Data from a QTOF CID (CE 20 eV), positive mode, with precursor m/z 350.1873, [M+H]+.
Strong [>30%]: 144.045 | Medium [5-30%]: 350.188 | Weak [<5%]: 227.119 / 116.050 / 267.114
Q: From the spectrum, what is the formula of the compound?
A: C21H23N3O2
Q: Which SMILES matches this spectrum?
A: c1cc2cc[nH]c2cc1C(=O)N1CCC(Nc2cccc(OC)c2)CC1
